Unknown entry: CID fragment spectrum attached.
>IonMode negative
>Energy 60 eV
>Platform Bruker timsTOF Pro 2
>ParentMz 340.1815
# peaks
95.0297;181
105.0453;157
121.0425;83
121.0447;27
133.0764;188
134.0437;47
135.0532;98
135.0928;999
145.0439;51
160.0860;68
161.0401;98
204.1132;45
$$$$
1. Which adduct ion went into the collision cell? [M-H]-
2. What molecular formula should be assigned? C20H24FN3O
3. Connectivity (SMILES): CC1CCc2n[nH]c(C(=O)N3CC(c4ccc(F)cc4)CC3C)c2C1
4. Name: 3-[4-(4-fluorophenyl)-2-methylpyrrolidine-1-carbonyl]-5-methyl-4,5,6,7-tetrahydro-2H-indazole
